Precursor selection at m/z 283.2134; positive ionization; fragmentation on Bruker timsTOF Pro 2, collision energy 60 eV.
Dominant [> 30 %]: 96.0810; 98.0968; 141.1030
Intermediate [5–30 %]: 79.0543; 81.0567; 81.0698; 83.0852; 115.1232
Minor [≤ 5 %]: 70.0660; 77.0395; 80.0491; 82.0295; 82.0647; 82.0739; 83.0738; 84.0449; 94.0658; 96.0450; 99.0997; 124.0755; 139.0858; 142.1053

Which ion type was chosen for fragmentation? [M+H]+
Monoisotopic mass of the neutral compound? 282.2056
Which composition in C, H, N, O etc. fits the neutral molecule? C14H26N4O2
Precursor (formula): C14H27N4O2+
MS2 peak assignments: 141.1030 C7H13N2O+, 115.1232 C6H15N2+, 98.0968 C6H12N+, 96.0810 C6H10N+, 83.0852 C6H11+, 81.0698 C6H9+, 81.0567 C5H7N+, 79.0543 C6H7+
Deduced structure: NC(=O)NCC1CCCN(C(=O)NC2CCCCC2)C1
Substance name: 3-[(carbamoylamino)methyl]-N-cyclohexylpiperidine-1-carboxamide
